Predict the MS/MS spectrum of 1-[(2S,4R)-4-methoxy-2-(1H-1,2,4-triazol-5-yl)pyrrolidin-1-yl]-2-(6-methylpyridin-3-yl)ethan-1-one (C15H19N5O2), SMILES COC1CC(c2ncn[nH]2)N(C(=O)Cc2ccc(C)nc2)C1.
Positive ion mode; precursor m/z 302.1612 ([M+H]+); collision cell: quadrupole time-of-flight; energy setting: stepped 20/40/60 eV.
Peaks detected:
strong (>30%): 302.1623 134.0602 169.1090 106.0652
medium (5-30%): 120.0559 100.0757 70.0400 68.0496 77.0387 137.0821 79.0544 78.0337
Collision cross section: 175.7
